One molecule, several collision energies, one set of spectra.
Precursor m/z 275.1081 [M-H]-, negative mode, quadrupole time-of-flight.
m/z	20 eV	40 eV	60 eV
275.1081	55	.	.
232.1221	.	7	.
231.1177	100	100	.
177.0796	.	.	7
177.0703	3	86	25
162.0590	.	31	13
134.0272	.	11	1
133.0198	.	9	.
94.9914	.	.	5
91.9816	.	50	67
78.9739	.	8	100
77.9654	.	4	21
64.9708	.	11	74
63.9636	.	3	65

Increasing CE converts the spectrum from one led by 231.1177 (C10H19N2O2S-) to one led by 78.9739 (HNO2S-).
Major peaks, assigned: 231.1177 C10H19N2O2S-, 177.0703 C6H13N2O2S-, 162.0590 C6H12NO2S-, 134.0272 C4H8NO2S-, 91.9816 CH2NO2S-, 78.9739 HNO2S-, 77.9654 NO2S-, 64.9708 HO2S-. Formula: C11H20N2O4S. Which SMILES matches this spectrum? CC1CCCN(S(=O)(=O)N2CCC(C(=O)O)C2)C1.
